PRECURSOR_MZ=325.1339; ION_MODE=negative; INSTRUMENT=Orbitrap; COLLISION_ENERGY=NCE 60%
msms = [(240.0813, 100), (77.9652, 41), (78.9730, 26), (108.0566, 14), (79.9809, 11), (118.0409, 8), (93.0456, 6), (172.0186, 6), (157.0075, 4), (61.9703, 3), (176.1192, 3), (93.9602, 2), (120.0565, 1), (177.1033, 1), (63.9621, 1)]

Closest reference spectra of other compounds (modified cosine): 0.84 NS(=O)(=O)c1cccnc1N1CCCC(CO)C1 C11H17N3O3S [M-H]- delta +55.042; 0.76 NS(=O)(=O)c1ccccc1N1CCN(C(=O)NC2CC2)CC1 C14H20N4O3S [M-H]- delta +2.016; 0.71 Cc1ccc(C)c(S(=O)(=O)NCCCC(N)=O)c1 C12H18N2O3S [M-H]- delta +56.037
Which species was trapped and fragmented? [M-H]-
Which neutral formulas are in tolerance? C14H22N4O3S (-0.3 ppm), C12H24F2N4S2 (+0.4 ppm), C22H18N2O (-2.3 ppm), C14H20ClFN6 (-3.1 ppm), C9H17F3N8O2 (-4.5 ppm); 19 CHNOPSFCl formulas within 5 ppm
Formula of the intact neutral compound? C14H22N4O3S
Major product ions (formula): 240.0813 C10H14N3O2S-; 78.9730 HNO2S-; 77.9652 NO2S-
Proposed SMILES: CC(C)NC(=O)NS(=O)(=O)c1cnccc1N1CCCCC1
Compound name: 3-({[(isopropylamino)carbonyl]amino}sulfonyl)-4-(1-piperidinyl)pyridine
